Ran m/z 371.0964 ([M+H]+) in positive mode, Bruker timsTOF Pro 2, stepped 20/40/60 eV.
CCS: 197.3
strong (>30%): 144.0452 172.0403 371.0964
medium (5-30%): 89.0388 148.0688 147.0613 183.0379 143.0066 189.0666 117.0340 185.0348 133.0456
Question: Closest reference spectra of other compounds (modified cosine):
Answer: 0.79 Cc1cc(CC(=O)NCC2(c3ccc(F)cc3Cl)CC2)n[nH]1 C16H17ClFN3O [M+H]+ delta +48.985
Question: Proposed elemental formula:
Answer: C20H16ClFN2O2
Question: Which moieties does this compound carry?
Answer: amide; benzene ring; pyridine; aryl fluoride; aryl chloride
Question: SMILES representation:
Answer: O=C(NC1CC(c2ccc(F)c(Cl)c2)C1)c1cc2ccccc2c(=O)[nH]1
